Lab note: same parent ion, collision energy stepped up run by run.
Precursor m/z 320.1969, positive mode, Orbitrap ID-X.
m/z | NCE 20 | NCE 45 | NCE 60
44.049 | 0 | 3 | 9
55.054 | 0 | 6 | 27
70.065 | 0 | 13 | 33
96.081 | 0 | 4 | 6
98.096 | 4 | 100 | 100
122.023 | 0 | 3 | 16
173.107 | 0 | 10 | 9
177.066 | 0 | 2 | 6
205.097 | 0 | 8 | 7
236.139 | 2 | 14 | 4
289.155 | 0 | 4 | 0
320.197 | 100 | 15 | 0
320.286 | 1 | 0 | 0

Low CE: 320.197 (C17H26N3O3+) most intense. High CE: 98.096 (C6H12N+) most intense.
{"adduct": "[M+H]+", "formula": "C17H25N3O3", "smiles": "CN1CCC(NC(=O)c2ccnc(OC3CCOCC3)c2)CC1"}
